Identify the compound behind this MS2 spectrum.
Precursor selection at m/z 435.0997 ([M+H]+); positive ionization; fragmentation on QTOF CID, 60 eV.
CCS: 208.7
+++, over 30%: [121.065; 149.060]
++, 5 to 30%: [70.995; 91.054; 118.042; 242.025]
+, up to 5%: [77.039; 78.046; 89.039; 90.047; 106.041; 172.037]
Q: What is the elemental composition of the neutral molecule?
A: C21H17F3N2O3S
Q: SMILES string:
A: COC(=O)c1ccc(CNC(=O)Cc2csc(-c3ccc(C(F)(F)F)cc3)n2)cc1
